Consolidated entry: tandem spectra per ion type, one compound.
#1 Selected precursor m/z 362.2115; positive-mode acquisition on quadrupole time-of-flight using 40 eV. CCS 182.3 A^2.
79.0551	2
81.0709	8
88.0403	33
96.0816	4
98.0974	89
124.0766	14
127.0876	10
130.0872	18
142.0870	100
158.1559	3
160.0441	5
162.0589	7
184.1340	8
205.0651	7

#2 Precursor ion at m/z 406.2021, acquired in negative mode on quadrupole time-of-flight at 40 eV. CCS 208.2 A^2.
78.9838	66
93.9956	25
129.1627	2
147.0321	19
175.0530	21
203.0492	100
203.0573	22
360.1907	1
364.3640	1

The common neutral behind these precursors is 361.2042 from 362.2115 as [M+H]+, 361.2039 from 406.2021 as [M+HCOO]-.
Question: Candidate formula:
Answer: C16H31N3O4S
Question: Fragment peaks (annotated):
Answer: from the [M+H]+ precursor, 142.0870 C7H12NO2+, 127.0876 C6H11N2O+, 124.0766 C7H10NO+, 98.0974 C6H12N+, 81.0709 C6H9+
Question: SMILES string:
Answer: CCCOC1CCCN(C(=O)NCC2CCN(S(C)(=O)=O)C2)CC1
Question: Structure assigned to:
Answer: N-[(1-methanesulfonylpyrrolidin-3-yl)methyl]-4-propoxyazepane-1-carboxamide
